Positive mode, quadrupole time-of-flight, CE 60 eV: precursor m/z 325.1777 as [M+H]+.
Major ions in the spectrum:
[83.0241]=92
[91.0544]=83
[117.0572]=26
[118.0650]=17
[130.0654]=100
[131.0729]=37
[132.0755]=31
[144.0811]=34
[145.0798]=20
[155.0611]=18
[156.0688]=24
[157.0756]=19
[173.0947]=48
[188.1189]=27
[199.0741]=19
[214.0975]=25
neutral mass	324.1699
fragments	214.0975 C12H12N3O+; 199.0741 C9H7N6+; 188.1189 C11H14N3+; 156.0688 C10H8N2+; 91.0544 C7H7+
formula	C17H20N6O
groups	urea; benzene ring; pyrazole
smiles	Cc1ccccc1-c1cc(NC(=O)Nc2c(C)n[nH]c2C)n(C)n1
